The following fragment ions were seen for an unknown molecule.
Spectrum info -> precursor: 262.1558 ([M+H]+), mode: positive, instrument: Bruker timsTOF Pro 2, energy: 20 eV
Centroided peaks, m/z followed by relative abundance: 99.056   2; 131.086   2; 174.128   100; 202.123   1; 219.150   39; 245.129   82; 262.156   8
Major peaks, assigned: 245.129 C14H17N2O2+, 219.150 C13H19N2O+, 174.128 C12H16N+. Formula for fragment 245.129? C14H17N2O2+. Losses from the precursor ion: H3N (ammonia) to 245.129, CHNO (isocyanic acid) to 219.150. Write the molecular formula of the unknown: C14H19N3O2. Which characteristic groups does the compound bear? amide, imide, tertiary amine, urea, benzene ring, pyrrolidine. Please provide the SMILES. N(C(N)=O)C(=O)C(C)N1CCC(c2ccccc2)C1.
